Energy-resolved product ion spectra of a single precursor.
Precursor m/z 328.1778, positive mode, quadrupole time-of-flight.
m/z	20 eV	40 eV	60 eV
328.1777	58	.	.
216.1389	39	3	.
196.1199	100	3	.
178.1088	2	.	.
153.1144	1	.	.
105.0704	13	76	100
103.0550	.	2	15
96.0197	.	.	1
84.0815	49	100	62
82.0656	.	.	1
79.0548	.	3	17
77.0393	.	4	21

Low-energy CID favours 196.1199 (C8H14N5O+), whereas high-energy CID favours 105.0704 (C8H9+).
Precursor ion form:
[M+H]+
Interpreted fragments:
216.1389 C14H18NO+, 196.1199 C8H14N5O+, 105.0704 C8H9+, 103.0550 C8H7+, 84.0815 C5H10N+, 79.0548 C6H7+, 77.0393 C6H5+
Assigned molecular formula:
C17H21N5O2
Write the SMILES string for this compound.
Cc1ccccc1CC(=O)N1CCCC(n2cnc(C(N)=O)n2)C1
